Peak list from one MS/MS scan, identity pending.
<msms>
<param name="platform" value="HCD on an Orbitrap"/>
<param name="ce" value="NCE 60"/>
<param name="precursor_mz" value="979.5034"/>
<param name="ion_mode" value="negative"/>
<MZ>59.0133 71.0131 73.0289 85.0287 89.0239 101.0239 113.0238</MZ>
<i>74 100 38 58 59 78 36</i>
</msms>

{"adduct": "[M+Cl]-", "formula": "C48H80O18", "groups": "alcohol; glycoside", "smiles": "CC1OC(OC2C(COC3OC(CO)C(O)C(O)C3O)OC(OC3CCC4(C)C(CCC5(C)C4CC=C4C6CC(C)(C)CCC6(CO)C(O)CC45C)C3(C)CO)C(O)C2O)C(O)C(O)C1O", "name": "Nepasaikosaponin k"}
